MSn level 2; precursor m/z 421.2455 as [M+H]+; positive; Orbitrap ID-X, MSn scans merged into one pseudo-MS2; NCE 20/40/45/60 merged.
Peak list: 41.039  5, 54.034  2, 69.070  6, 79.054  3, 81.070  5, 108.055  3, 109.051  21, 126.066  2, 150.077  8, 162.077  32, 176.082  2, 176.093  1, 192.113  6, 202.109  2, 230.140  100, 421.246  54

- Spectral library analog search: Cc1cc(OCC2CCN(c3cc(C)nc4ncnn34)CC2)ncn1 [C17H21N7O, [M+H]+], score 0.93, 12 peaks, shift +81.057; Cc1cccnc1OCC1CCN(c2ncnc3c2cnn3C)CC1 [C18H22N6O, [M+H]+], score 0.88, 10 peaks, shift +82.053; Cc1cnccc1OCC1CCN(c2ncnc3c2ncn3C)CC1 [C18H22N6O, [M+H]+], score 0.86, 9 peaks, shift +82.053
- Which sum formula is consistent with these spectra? C22H28N8O
- MS2 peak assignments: 230.140 C12H16N5+, 192.113 C10H14N3O+, 162.077 C7H8N5+, 150.077 C6H8N5+, 81.070 C6H9+, 79.054 C6H7+, 69.070 C5H9+, 41.039 C3H5+
- Enter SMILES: Cc1cc(N2CCC(COc3ccc4nc(C(C)(C)C)cn4n3)CC2)n2ncnc2n1
